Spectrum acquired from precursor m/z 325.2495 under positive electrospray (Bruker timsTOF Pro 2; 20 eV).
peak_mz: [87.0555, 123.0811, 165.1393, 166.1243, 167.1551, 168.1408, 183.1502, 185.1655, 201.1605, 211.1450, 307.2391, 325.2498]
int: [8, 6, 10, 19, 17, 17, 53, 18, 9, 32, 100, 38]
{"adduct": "[M+H]+", "formula": "C18H32N2O3", "smiles": "CC1CCC(O)(C(=O)NCCNC(=O)CC2CCCCC2)CC1"}
